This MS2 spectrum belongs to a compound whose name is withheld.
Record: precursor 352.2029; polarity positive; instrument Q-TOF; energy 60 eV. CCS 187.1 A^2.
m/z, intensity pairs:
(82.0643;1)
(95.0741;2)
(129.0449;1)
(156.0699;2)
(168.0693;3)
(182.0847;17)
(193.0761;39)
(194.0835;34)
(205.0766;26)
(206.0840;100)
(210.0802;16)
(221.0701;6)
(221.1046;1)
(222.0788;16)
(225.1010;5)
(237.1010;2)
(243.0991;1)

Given [M+H]+, one obtains M = 352.2029 - 1.0073 = 351.1956 Da.
Note: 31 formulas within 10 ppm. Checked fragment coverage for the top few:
C19H30NO3P -2.0 ppm, 97%
C20H30ClNO2 -2.5 ppm, 94%
C21H25N3O2 +2.7 ppm, 100%
Since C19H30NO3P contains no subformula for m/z 225.1010, and C21H25N3O2 yields C14H13N2O+, the latter is preferred.
Fragments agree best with C21H25N3O2, which has 11 rings plus double bonds and a +2.7 ppm error.
Fragment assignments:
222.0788 C14H10N2O+, loss of C7H16NO
210.0802 C13H10N2O+, loss of C8H16NO
206.0840 C14H10N2+, loss of C7H16NO2
205.0766 C14H9N2+, loss of C7H17NO2
194.0835 C13H10N2+, loss of C8H16NO2
193.0761 C13H9N2+, loss of C8H17NO2
182.0847 C12H10N2+, loss of C9H16NO2
Output: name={1-[({[1-(4-methoxyphenyl)-1H-1,3-benzodiazol-2-yl]methyl}(methyl)amino)methyl]cyclopropyl}methanol; formula=C21H25N3O2; smiles=C(c1nc2ccccc2n1-c1ccc(OC)cc1)N(C)CC1(CO)CC1
